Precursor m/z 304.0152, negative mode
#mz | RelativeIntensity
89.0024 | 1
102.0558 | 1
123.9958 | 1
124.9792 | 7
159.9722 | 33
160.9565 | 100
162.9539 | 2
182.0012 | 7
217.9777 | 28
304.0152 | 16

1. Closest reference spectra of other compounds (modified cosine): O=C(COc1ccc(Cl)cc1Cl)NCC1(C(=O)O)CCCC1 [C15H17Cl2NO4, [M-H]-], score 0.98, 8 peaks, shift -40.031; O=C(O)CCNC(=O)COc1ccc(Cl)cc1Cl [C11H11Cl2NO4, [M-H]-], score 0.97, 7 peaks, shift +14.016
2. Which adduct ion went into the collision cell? [M-H]-
3. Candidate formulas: C12H13Cl2NO4 (+1.0 ppm), C9H9FN3O6P (+3.9 ppm), C10H12Cl2F3NO2 (+9.0 ppm), C8H11N5O4S2 (-9.1 ppm); 67 CHNOPSFCl formulas within 10 ppm
4. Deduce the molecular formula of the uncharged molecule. C12H13Cl2NO4
5. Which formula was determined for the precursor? C12H12Cl2NO4-
6. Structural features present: carboxylic acid, amide, benzene ring, aryl chloride
7. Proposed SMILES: CC(CNC(=O)COc1ccc(Cl)cc1Cl)C(=O)O
8. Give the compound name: 3-[2-(2,4-dichlorophenoxy)acetamido]-2-methylpropanoic acid
9. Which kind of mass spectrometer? Bruker timsTOF Pro 2
10. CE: stepped 20/40/60 eV
11. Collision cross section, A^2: 237.2
